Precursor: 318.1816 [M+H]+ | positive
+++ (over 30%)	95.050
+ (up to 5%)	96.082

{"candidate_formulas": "C17H23N3O3 (+1.2 ppm), C14H24FN3O4 (-2.4 ppm), C13H27F3NO2P (+3.7 ppm), C15H20FN7 (-6.6 ppm); 22 CHNOPSFCl formulas within 10 ppm", "formula": "C17H23N3O3", "fragments": "95.050 C6H7O+", "smiles": "Cc1ccoc1CN1CCCC(O)(Cc2nc(C3CC3)no2)C1", "instrument": "Bruker timsTOF Pro 2", "collision_energy": "40 eV", "ccs": "175.5"}
